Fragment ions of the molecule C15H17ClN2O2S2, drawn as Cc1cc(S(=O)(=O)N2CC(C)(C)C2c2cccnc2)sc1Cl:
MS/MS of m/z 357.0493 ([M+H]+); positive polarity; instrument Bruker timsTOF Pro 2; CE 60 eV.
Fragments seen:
>30%: m/z 79.042 [C5H5N+]
5-30%: m/z 93.058 [C6H7N+],105.045 [C6H5N2+],118.066 [C8H8N+],134.097 [C9H12N+]
<5%: m/z 92.050 [C6H6N+],94.065 [C6H8N+]
